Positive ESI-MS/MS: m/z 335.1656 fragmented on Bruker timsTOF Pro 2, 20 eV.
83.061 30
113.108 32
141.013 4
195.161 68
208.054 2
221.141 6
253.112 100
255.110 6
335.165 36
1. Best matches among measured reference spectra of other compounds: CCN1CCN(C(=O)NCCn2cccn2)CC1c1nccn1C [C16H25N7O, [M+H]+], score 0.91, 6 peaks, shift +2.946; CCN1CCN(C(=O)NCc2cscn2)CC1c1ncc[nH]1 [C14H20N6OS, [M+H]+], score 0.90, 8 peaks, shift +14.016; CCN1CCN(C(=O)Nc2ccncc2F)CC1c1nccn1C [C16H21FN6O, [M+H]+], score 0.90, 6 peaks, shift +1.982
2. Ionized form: [M+H]+
3. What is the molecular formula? C15H22N6OS
4. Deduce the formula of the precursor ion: C15H23N6OS+
5. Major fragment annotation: 253.112 C11H17N4OS+; 221.141 C11H17N4O+; 195.161 C10H19N4+; 141.013 C5H5N2OS+; 113.108 C6H13N2+; 83.061 C4H7N2+
6. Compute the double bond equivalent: 8
7. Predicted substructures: tertiary amine; urea; piperazine; imidazole; thiazole
8. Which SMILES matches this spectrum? CCN1CCN(C(=O)NCc2cscn2)CC1c1nccn1C
